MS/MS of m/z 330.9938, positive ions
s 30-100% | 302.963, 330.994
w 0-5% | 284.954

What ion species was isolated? [M+H]+. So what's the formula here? C11H11IN2O2. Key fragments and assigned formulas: 302.963 C9H8IN2O2+. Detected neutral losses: C2H4 (ethylene) to 302.963. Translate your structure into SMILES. CCOC(=O)c1nc2cc(C)ccn2c1I. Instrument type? Orbitrap ID-X. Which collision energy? NCE 20%.
